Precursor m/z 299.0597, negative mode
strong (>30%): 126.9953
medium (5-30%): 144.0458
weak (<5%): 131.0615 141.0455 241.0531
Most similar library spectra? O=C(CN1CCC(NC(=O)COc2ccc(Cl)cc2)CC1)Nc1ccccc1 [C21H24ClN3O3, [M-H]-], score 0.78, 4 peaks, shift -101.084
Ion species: [M-H]-
What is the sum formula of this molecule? C16H13ClN2O2
MS2 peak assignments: 144.0458 C9H6NO-; 131.0615 C8H7N2-; 126.9953 C6H4ClO-
functional_groups: amide, nitrile, benzene ring, aryl chloride
What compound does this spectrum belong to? 2-(3-chlorophenoxy)-N-[2-(cyanomethyl)phenyl]acetamide
Enter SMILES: N#CCc1ccccc1NC(=O)COc1cccc(Cl)c1
Instrument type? Bruker timsTOF Pro 2
Collision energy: 40 eV
CCS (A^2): 169.3
